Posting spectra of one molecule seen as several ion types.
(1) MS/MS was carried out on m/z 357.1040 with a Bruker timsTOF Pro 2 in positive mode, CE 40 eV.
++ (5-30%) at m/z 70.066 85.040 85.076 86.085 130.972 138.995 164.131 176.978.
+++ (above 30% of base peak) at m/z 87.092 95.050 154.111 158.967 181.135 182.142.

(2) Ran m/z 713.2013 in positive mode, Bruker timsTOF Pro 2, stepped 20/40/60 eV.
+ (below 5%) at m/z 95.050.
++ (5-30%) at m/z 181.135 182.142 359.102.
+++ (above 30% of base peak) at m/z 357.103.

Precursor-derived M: 356.0967 from 357.1040 as [M+H]+, 356.0970 from 713.2013 as [2M+H]+.
Which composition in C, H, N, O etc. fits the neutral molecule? C16H21ClN2O3S. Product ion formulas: from the [M+H]+ precursor, 182.142 C10H18N2O+, 181.135 C10H17N2O+, 158.967 C6H4ClOS+, 154.111 C8H14N2O+, 95.050 C6H7O+. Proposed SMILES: NC1CCN(C(=O)C2(S(=O)(=O)c3ccc(Cl)cc3)CCCC2)C1.
